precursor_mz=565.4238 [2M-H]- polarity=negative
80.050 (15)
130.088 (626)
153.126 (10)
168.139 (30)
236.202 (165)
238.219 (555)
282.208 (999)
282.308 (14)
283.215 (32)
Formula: C16H29NO3. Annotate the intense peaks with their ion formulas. 282.208 C16H28NO3-, 238.219 C15H28NO-, 236.202 C15H26NO-, 130.088 C6H12NO2-. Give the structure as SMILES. CC(C)CC(NC(=O)C1CCC(C(C)C)CC1)C(=O)O. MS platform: Bruker timsTOF Pro 2. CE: 60 eV. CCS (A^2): 253.9.
